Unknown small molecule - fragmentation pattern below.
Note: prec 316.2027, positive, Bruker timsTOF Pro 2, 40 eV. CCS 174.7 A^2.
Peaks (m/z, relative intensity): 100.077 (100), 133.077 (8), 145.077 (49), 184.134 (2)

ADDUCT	[M+H]+
FORMULA	C18H25N3O2
SMILES	Cn1c(CN2CCOCC2C2CCCC2O)nc2ccccc21
NAME	2-{4-[(1-methyl-1H-1,3-benzodiazol-2-yl)methyl]morpholin-3-yl}cyclopentan-1-ol
